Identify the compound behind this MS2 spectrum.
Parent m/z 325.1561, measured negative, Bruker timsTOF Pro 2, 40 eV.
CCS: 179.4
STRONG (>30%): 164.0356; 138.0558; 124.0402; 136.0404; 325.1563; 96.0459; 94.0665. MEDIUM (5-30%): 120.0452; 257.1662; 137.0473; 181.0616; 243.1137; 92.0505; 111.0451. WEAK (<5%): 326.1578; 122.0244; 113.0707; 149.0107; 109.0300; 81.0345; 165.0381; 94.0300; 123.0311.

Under [M-H]-, neutral M equals 325.1561 + 1.0073 = 326.1634 Da.
41 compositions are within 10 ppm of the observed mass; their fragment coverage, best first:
C19H22N2O3 +1.0 ppm, 97%
C16H23FN2O4 -2.5 ppm, 96%
C16H26N2O3S -9.3 ppm, 96%
C9H23FN8O2S -4.6 ppm, 82%
C12H22N8OS -1.1 ppm, 80%
Preferred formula C19H22N2O3 -- +1.0 ppm, RDBE 10, strongest fragment support.
Interpretation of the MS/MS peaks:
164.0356 C8H6NO3-, loss of C11H15N
138.0558 C7H8NO2-, loss of C12H13NO
136.0404 C7H6NO2-, loss of C12H15NO
124.0402 C6H6NO2-, loss of C13H15NO
96.0459 C5H6NO-, loss of C14H15NO2
Rough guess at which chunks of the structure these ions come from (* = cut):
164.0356 *C(=O)Cn1c(C)cc(O)cc1=O
138.0558 *Cn1c(C)cc(O)cc1=O
136.0404 *Cn1c(C)cc(O)cc1=O
124.0402 *n1c(C)cc(O)cc1=O
So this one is 2-(4-hydroxy-6-methyl-2-oxo-1,2-dihydropyridin-1-yl)-N-(1-methyl-1,2,3,4-tetrahydronaphthalen-1-yl)acetamide, C19H22N2O3, with SMILES c1(C)cc(O)cc(=O)n1CC(=O)NC1(C)CCCc2ccccc21.
